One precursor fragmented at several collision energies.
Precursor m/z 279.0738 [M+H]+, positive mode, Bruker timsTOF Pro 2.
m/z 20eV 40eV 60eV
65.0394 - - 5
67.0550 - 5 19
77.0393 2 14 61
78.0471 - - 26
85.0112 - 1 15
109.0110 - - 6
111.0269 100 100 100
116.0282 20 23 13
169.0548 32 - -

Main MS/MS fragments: 169.0548 C6H9N4S+; 116.0282 C3H6N3S+; 111.0269 C6H7S+; 85.0112 C4H5S+
Elemental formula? C12H14N4S2
Compound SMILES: Cc1nnc(SCCC#N)n1CCc1cccs1
What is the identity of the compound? 3-({5-methyl-4-[2-(thiophen-2-yl)ethyl]-4H-1,2,4-triazol-3-yl}sulfanyl)propanenitrile
